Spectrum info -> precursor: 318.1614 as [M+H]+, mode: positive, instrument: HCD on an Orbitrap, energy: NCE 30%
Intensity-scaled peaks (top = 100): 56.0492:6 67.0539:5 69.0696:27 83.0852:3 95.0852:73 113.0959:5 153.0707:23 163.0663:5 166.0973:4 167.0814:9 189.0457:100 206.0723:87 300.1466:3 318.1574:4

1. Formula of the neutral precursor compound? C17H20FN3O2
2. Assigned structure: CC1(C)CC(NC(=O)c2cnn(-c3ccccc3F)c2)CCO1
